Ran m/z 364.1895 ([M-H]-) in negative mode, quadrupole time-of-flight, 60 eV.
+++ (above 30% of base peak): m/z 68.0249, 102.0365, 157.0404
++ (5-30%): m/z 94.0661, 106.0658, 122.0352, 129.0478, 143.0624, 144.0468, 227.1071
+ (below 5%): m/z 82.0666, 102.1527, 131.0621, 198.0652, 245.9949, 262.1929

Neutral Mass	365.1964
Precursor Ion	C19H22N7O-
Formula	C19H23N7O
Smiles	Cc1nn(-c2ccccc2)cc1NC(=O)N1CCCC(Cn2ccnn2)C1
Name	N-(3-methyl-1-phenyl-1H-pyrazol-4-yl)-3-[(1H-1,2,3-triazol-1-yl)methyl]piperidine-1-carboxamide
